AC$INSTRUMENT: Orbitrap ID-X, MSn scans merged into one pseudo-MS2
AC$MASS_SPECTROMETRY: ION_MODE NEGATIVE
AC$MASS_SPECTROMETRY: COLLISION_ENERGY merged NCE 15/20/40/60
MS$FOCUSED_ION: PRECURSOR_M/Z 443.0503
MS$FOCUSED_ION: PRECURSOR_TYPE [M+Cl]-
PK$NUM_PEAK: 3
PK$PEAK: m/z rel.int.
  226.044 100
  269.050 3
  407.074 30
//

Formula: C21H17ClN4OS
Fragments: 407.074 C21H16ClN4OS-, 269.050 C13H9N4OS-, 226.044 C12H8N3S-
Name: 3-amino-N-[2-(4-chlorophenyl)ethyl]-6-pyridin-4-ylthieno[2,3-b]pyridine-2-carboxamide
Smiles: Nc1c(C(=O)NCCc2ccc(Cl)cc2)sc2nc(-c3ccncc3)ccc12
